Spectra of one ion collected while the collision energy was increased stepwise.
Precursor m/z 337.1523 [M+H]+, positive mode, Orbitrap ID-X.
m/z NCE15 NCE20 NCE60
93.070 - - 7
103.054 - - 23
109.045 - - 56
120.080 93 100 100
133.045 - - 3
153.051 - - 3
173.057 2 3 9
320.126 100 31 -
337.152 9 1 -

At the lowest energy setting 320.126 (C18H17F3NO+) is the base peak; at the highest, 120.080 (C8H10N+) is.
1. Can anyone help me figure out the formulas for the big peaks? 320.126 C18H17F3NO+; 120.080 C8H10N+; 103.054 C8H7+
2. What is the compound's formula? C18H19F3N2O
3. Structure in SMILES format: c1(C(CC(=O)NCC(N)c2ccccc2)C(F)(F)F)ccccc1
